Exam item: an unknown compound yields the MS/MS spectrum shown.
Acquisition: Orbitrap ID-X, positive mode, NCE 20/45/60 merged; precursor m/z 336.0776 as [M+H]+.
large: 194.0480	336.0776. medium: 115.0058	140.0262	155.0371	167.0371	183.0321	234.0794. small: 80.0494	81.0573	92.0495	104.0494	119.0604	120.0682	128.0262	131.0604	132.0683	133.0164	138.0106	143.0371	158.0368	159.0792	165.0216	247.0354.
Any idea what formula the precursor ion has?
C15H16Cl2N5+
Fragment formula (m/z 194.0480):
C9H9ClN3+
What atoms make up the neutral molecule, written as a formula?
C15H15Cl2N5
Structure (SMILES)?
Cc1nc(N2CC(Cn3cc(Cl)cn3)C2)c(C#N)c(C)c1Cl
